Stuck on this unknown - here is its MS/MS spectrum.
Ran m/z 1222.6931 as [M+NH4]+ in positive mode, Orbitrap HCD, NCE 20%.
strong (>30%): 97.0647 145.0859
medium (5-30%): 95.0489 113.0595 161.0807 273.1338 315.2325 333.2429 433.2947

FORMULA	C60H100O24
CLASS	Steroids and steroid derivatives / Steroidal glycosides
SMILES	CC=C(C)C(=O)OC(C)C1CCC2(O)C3CCC4CC(OC5CC(OC)C(OC6CC(OC)C(OC7CC(OC)C(OC8OC(C)C(OC9OC(CO)C(O)C(O)C9O)C(OC)C8O)C(C)O7)C(C)O6)C(C)O5)CCC4(C)C3C(O)C(O)C12C
